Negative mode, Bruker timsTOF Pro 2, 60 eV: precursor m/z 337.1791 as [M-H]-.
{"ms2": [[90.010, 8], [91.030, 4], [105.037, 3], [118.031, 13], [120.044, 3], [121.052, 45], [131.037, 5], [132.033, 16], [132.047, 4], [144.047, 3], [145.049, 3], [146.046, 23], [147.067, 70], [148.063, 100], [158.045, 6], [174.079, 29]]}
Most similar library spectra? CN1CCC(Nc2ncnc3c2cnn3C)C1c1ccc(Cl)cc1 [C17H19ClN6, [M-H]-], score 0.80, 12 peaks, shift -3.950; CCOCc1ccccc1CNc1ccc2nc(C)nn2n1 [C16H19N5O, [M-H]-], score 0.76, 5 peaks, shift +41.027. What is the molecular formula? C18H22N6O. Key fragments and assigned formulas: 132.033 C5H2N5-, 121.052 C5H5N4-, 118.031 C7H4NO-. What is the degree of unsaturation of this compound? 11. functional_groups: methoxy, aniline nitrogen, benzene ring, piperidine, pyrazole, pyrimidine. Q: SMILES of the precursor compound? c1cc(OC)cc(N2CCC(Nc3ncnc4c3cnn4C)CC2)c1.
